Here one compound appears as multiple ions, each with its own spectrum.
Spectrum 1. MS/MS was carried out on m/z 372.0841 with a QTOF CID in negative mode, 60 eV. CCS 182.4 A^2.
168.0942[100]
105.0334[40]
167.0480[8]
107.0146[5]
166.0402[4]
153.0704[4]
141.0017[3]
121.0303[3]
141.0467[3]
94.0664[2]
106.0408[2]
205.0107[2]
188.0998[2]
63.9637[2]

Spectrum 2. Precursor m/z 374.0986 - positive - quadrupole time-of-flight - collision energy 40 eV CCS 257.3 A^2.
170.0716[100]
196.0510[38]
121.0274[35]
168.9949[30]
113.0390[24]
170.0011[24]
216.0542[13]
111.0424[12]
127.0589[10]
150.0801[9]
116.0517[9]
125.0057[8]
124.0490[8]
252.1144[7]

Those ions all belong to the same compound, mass 373.0914 from 372.0841 as [M-H]-; 373.0913 from 374.0986 as [M+H]+.
{"formula": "C15H17F2N3O4S", "fragments": "from the [M+H]+ precursor, 168.9949 C7H5O3S+; 125.0057 C6H5OS+; 121.0274 C7H5O2+", "smiles": "CC(C)Cn1cc(NS(=O)(=O)c2cccc(C(=O)O)c2)c(C(F)F)n1"}
